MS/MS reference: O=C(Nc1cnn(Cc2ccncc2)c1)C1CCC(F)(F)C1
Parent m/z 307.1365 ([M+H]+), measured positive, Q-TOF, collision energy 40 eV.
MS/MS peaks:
major [above 30% of base peak] at m/z 80.050 [C5H6N+]; 96.056 [C4H6N3+]; 93.058; 158.072 [C9H8N3+]; 208.088 [C10H11FN3O+].
moderate [5-30%] at m/z 287.131 [C15H16FN4O+]; 85.045 [C5H6F+]; 92.050 [C6H6N+]; 119.061; 174.090; 131.061; 108.068; 173.082 [C9H9N4+]; 228.095 [C10H12F2N3O+].
